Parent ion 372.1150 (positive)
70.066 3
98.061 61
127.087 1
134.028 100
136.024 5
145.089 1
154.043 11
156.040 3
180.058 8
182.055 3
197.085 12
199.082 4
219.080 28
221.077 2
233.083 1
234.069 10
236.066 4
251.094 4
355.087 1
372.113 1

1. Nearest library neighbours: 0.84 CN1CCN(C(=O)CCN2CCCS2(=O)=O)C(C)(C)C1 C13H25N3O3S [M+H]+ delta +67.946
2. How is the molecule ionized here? [M+H]+
3. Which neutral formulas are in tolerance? C16H22ClN3O3S (+1.8 ppm), C22H14FN3O2 (+1.9 ppm), C17H17N5O3S (+6.8 ppm), C10H22Cl2F3N5O2 (-6.8 ppm), C12H18ClN9OS (+9.1 ppm); 116 CHNOPSFCl formulas within 10 ppm
4. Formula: C16H22ClN3O3S
5. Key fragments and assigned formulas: 197.085 C10H14ClN2+; 134.028 C4H8NO2S+; 98.061 C5H8NO+
6. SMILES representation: O=C(CCN1CCCS1(=O)=O)N1CCNCC1c1cccc(Cl)c1
7. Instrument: Bruker timsTOF Pro 2
8. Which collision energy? 40 eV
9. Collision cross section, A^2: 184.2
